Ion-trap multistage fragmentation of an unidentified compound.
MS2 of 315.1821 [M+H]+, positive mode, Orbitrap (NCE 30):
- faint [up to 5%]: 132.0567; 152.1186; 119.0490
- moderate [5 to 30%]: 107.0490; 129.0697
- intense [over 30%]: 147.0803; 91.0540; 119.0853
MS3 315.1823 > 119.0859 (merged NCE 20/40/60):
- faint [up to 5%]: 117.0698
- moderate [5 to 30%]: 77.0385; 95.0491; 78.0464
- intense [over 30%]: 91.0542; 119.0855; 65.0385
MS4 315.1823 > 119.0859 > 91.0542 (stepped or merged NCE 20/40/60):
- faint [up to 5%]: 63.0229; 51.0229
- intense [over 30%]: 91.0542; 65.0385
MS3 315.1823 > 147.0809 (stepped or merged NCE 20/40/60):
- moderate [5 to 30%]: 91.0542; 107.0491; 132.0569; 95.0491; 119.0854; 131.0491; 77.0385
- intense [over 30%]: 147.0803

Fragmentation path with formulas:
C17H23N4O2+ -(C8H12N4O2)-> C9H11+ -(C2H4)-> C7H7+
C17H23N4O2+ -(C7H12N4O)-> C10H11O+
Question: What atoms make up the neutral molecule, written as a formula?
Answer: C17H22N4O2
Question: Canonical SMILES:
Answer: c1ccc(OC2CC2)c(Cn2cc(CN3CCOCC3)nn2)c1
